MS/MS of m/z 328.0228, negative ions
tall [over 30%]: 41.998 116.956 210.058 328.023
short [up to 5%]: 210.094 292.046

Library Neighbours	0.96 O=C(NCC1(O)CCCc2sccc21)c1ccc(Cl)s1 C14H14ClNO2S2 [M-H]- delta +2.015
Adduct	[M-H]-
Candidate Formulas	C23H7NS (+0.5 ppm), C13H16NO3PS2 (-2.6 ppm), C14H16ClNO2S2 (-3.1 ppm); 50 CHNOPSFCl formulas within 5 ppm
Formula	C14H16ClNO2S2
Fragments	210.058 C10H12NO2S-; 116.956 C4H2ClS-; 41.998 CNO-
Smiles	C(=O)(NCCC(CCO)c1cccs1)c1ccc(Cl)s1
Instrument	Orbitrap ID-X
Collision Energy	20% (normalized)
